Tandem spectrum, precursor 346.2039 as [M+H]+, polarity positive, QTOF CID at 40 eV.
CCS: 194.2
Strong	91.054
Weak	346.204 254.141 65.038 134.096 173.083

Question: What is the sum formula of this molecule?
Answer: C21H23N5
Question: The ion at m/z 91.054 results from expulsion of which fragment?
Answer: C14H17N5
Question: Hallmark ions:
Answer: 91.054 = benzyl/tropylium
Question: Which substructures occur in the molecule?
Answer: tertiary amine, nitrile, benzene ring, piperidine, pyrrolidine
Question: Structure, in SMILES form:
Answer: N#Cc1cncc(N2CC3CCC2C2CN(Cc4ccccc4)CC32)n1
